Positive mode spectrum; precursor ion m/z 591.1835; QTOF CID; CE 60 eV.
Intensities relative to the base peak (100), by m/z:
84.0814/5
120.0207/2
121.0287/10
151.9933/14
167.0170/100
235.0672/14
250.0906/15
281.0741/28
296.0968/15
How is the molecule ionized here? [2M+H]+. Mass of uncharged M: 295.0878. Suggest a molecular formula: C14H17NO4S. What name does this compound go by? 1-(4-methanesulfinylbenzoyl)-3-methylpyrrolidine-3-carboxylic acid. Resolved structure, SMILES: CS(=O)c1ccc(C(=O)N2CCC(C)(C(=O)O)C2)cc1.
